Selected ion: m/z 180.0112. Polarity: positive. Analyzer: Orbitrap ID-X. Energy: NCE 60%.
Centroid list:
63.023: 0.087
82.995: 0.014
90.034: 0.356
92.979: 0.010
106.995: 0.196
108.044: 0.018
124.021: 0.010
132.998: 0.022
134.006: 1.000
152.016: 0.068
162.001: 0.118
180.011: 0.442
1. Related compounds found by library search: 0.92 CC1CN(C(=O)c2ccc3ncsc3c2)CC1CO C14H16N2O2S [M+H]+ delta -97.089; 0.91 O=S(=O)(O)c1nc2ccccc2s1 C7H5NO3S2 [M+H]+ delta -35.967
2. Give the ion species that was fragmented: [M+H]+
3. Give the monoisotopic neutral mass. 179.0041
4. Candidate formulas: C8H5NO2S (-1.0 ppm)
5. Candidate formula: C8H5NO2S
6. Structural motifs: carboxylic acid; pyridine; thiophene
7. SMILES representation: O=C(O)c1csc2cccnc12
